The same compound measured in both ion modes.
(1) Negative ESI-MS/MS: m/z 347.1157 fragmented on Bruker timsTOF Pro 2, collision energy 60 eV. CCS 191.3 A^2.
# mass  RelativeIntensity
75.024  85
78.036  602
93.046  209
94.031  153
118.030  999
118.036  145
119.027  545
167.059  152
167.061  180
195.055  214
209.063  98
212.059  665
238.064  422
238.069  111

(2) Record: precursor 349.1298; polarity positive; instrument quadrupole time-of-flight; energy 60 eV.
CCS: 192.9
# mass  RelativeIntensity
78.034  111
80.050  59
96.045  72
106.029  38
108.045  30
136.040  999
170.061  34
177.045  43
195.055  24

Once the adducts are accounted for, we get 348.1230 from 347.1157 as [M-H]-; 348.1225 from 349.1298 as [M+H]+.
Composition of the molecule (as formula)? C19H16N4O3. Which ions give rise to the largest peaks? from the [M+H]+ precursor, 177.045 C12H5N2+; 136.040 C7H6NO2+; 96.045 C5H6NO+; 80.050 C5H6N+; 78.034 C5H4N+. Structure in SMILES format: COc1ncccc1C(=O)Nc1cccc(C(=O)Nc2ccccn2)c1.
